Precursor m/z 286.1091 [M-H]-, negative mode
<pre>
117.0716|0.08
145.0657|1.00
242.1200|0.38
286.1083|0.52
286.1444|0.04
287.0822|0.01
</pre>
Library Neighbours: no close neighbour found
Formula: C16H17NO4
Smiles: Cc1c(C(=O)N2CCC(C(=O)O)C2)oc2c(C)cccc12
Instrument: Bruker timsTOF Pro 2
Collision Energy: 20 eV
Ccs: 185.9
